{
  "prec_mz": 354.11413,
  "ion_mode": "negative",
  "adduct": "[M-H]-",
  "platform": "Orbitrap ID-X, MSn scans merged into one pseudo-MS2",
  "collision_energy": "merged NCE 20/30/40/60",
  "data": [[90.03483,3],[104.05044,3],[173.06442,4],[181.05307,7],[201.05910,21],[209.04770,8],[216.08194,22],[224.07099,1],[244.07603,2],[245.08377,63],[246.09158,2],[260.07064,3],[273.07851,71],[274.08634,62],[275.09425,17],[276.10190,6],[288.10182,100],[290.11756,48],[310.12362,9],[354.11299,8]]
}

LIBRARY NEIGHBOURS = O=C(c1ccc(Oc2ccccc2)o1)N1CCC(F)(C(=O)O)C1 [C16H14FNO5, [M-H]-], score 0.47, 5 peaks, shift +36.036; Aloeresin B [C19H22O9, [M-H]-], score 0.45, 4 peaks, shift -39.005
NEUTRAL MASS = 355.1220
FORMULA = C20H18FNO4
SMILES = COc1cccc(-c2ccc(NC(=O)C3=C(C(=O)O)CCC3)c(F)c2)c1
NAME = Vidofludimus
